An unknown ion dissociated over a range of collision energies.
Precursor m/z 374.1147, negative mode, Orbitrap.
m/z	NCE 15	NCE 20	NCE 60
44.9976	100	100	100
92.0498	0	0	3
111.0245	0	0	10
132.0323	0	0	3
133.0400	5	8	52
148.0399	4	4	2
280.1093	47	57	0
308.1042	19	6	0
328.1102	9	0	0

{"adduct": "[M+HCOO]-", "fragments": "308.1042 C17H14N3O3-, 280.1093 C16H14N3O2-", "formula": "C17H16FN3O3", "smiles": "O=C(COc1ccccc1F)NCCn1cc(-c2ccoc2)cn1"}
